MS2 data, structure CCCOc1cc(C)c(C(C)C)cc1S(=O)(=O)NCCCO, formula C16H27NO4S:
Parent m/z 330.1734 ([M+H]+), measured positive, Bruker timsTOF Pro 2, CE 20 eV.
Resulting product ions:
HIGH (over 30%): 197.0640 | MID (5 to 30%): 181.0692; 193.0690; 195.0482; 255.1063; 288.1276; 330.1749 | LOW (up to 5%): 109.0660; 151.1124; 167.0532; 193.1589; 195.0847; 213.0592; 237.0958; 270.1169; 312.1634
